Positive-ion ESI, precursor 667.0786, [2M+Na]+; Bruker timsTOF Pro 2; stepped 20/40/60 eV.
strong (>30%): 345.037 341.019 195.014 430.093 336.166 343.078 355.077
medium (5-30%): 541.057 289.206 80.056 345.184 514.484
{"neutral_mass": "322.0446", "formula": "C14H14N2O3S2", "groups": "sulfonamide, benzene ring, thiophene", "smiles": "CN(Cc1cccs1)S(=O)(=O)Cc1noc2ccccc12"}
